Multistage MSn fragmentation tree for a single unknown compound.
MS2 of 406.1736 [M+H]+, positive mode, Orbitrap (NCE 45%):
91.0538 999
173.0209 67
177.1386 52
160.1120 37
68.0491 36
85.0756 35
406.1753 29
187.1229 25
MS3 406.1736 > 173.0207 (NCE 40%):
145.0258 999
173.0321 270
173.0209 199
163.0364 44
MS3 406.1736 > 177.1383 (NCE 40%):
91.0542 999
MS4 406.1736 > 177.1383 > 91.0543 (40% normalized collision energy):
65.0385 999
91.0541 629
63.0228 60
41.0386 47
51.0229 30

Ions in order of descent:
C21H23F3N3O2+ -(C13H19N3O)-> C8H4F3O+
C21H23F3N3O2+ -(C10H6F3NO2)-> C11H17N2+ -(C4H10N2)-> C7H7+
FORMULA: C21H22F3N3O2
SMILES: O=C(CNC(=O)c1cccc(C(F)(F)F)c1)NC1CCN(Cc2ccccc2)C1
